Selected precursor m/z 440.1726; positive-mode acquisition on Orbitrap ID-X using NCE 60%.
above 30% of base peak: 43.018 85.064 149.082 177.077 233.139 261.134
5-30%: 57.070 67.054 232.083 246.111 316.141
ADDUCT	[M+H]+
FORMULA	C22H22FN5O4
SMILES	Cc1cn2c3c(=O)n(CC(=O)c4ccc(F)cc4)c(=O)n(C)c3nc2n1CC1CCCO1
